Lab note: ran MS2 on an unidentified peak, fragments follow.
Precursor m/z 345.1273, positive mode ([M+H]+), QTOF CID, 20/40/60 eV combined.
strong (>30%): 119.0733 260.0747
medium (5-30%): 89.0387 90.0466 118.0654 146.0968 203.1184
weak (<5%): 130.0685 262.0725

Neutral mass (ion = [M+H]+): 345.1273 - 1.0073 = 344.1200 Da.
Candidates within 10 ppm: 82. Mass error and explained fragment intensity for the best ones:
C18H20N2O3S +1.6 ppm, 99%
C13H21ClN6OS +4.1 ppm, 99%
C12H21N6O2PS +4.6 ppm, 99%
Product-ion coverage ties C18H20N2O3S with C13H21ClN6OS; formula assigned as C18H20N2O3S (+1.6 ppm, RDBE 10).
Explained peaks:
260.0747 C14H14NO2S+, loss of C4H7NO
203.1184 C12H15N2O+, loss of C6H6O2S
119.0733 C8H9N+, loss of C10H12NO3S
118.0654 C8H8N+, loss of C10H13NO3S
90.0466 C7H6+, loss of C11H15N2O3S
Substructures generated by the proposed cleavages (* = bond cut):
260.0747 *CNc1cccc(CS(=O)(=O)c2ccccc2)c1
203.1184 *Cc1cccc(NCC(=O)NC2CC2)c1
119.0733 *CNc1cccc(C*)c1
118.0654 *CNc1cccc(C*)c1
The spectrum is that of 2-({3-[(benzenesulfonyl)methyl]phenyl}amino)-N-cyclopropylacetamide, C18H20N2O3S, SMILES C(=O)(CNc1cccc(CS(=O)(=O)c2ccccc2)c1)NC1CC1.
